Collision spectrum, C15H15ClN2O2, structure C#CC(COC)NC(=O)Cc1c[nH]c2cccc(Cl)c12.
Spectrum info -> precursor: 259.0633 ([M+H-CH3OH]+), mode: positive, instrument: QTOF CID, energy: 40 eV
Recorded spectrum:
[96.045, 44], [128.050, 69], [129.057, 74],
[164.027, 999]
CCS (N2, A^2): 152.5
